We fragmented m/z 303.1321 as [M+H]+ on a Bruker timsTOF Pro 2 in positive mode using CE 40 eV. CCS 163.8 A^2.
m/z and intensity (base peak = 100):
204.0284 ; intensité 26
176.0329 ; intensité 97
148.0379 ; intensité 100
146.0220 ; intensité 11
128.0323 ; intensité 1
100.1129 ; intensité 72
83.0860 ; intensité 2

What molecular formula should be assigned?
C14H17F3N2O2
Q: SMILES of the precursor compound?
CC1CCCN(C(=O)Cn2cc(C(F)(F)F)ccc2=O)C1
